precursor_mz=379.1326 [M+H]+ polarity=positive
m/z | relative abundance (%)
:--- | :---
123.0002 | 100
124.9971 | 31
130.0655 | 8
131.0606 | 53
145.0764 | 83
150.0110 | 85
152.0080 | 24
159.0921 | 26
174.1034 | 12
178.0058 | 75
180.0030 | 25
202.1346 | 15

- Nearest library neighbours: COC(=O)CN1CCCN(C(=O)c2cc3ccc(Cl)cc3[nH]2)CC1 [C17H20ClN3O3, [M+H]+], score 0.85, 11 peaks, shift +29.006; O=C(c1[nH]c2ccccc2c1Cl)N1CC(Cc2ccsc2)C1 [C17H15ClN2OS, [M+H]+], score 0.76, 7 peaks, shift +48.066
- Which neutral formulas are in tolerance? C14H25ClF2O7 (-1.0 ppm), C21H19ClN4O (+1.5 ppm), C20H24Cl2N2O (-3.3 ppm), C13H26ClF2N2O4P (-8.9 ppm); 133 CHNOPSFCl formulas within 10 ppm
- Composition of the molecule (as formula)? C21H19ClN4O
- Major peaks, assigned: 202.1346 C12H16N3+; 178.0058 C9H5ClNO+; 174.1034 C10H12N3+; 159.0921 C10H11N2+; 150.0110 C8H5ClN+; 145.0764 C9H9N2+; 131.0606 C8H7N2+; 130.0655 C9H8N+
- Which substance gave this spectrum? 2-[4-(5-chloro-1H-indole-2-carbonyl)-1,4-diazepan-1-yl]benzonitrile
- Structure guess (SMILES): N#Cc1ccccc1N1CCCN(C(=O)c2cc3cc(Cl)ccc3[nH]2)CC1
- Instrument: Bruker timsTOF Pro 2
- Collision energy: 60 eV
- CCS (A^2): 189.4
